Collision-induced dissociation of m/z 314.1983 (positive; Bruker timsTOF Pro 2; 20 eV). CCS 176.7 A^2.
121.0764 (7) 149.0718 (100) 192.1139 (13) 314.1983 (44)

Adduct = [M+H]+
Formula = C17H23N5O
Smiles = Cn1cc(C(=O)N2CCC(Cc3ncc[nH]3)CC2)c(C2CC2)n1
